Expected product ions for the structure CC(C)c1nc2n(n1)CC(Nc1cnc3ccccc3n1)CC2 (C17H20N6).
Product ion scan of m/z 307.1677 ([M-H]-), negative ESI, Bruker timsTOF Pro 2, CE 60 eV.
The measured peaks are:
S (over 30%): 144.057 [C8H6N3-] / 143.062 [C9H7N2-] / 117.045 [C7H5N2-] / 109.065 [C5H7N3-] / 108.058 [C5H6N3-] | M (5 to 30%): 182.072 [C11H8N3-] / 168.053 / 163.099 [C8H11N4-] / 134.072 [C7H8N3-] / 124.088 [C6H10N3-] / 123.080 [C6H9N3-] / 122.072 [C6H8N3-]
Ion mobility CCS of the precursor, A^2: 182.1
